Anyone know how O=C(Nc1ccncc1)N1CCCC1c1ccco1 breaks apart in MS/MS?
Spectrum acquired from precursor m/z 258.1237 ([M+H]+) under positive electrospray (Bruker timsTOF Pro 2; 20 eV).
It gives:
70.0651 ... 29 <C4H8N+> / 93.0701 ... 55 <C7H9+> / 95.0492 ... 69 <C6H7O+> / 95.0605 ... 241 <C5H7N2+> / 96.0446 ... 44 <C5H6NO+> / 103.0543 ... 73 <C8H7+> / 121.0400 ... 999 <C6H5N2O+> / 121.0655 ... 271 <C8H9O+> / 136.0762 ... 86 <C8H10NO+> / 138.0919 ... 708 <C8H12NO+> / 164.0711 ... 138 <C9H10NO2+> / 258.1242 ... 533 <C14H16N3O2+>
Collision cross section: 158.4
